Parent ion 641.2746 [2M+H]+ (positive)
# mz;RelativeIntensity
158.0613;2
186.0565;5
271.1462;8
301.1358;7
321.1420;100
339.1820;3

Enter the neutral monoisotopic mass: 320.1336. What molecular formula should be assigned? C17H18F2N2O2. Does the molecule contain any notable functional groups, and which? amide, benzene ring, pyridine. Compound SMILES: Cc1c(C(=O)NCC2C(C)(C)C2(F)F)c2ccccc2[nH]c1=O. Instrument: Bruker timsTOF Pro 2. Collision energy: stepped 20/40/60 eV. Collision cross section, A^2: 243.7.
